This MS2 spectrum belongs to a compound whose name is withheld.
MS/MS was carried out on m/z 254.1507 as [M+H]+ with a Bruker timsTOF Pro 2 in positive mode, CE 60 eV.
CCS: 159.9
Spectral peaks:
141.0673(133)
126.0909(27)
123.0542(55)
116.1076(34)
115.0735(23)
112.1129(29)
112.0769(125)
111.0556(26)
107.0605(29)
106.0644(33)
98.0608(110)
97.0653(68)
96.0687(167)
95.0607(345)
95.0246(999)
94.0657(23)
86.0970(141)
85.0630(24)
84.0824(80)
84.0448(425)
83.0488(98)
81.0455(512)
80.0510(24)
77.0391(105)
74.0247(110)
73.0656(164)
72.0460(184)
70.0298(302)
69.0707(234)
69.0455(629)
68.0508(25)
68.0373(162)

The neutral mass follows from [M+H]+ as 254.1507 - 1.0073 = 253.1434 Da.
The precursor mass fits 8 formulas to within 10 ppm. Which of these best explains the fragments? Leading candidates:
C12H19N3O3 +3.1 ppm, 99%
C10H24NO4P -3.4 ppm, 31%
C10H16FN7 -6.7 ppm, 79%
m/z 70.0298 is explained by C12H19N3O3 as C3H4NO+; no subformula of C10H16FN7 matches it.
The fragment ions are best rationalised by C12H19N3O3 (delta +3.1 ppm, RDBE 5).
Major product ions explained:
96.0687 C5H8N2+, loss of C7H12NO3
95.0607 C5H7N2+, loss of C7H13NO3
84.0448 C4H6NO+, loss of C8H14N2O2
81.0455 C4H5N2+, loss of C8H15NO3
73.0656 C4H9O+, loss of C8H11N3O2
72.0460 C3H6NO+, loss of C9H14N2O2
70.0298 C3H4NO+, loss of C9H16N2O2
69.0707 C5H9+, loss of C7H11N3O3
69.0455 C3H5N2+, loss of C9H15NO3
Candidate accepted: C(=O)(CCn1ccnc1)NC(C(=O)O)C(C)CC, C12H19N3O3.
